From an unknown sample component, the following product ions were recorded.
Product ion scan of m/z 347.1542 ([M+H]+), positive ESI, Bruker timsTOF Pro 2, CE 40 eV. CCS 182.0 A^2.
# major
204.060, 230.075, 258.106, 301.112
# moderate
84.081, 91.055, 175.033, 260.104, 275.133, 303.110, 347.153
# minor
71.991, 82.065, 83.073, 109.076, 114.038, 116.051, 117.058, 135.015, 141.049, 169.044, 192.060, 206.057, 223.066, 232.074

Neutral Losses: C2H6O (ethanol) to 301.112
Diagnostic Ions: 91.055 = benzyl/tropylium; 84.081 = tetrahydropyridinium (piperidine type)
Formula: C17H22N4O2S
Rdbe: 9
Groups: aniline nitrogen, carbamate, benzene ring, piperidine
Smiles: CCOC(=O)NC1CCCN(c2nnc(Cc3ccccc3)s2)C1
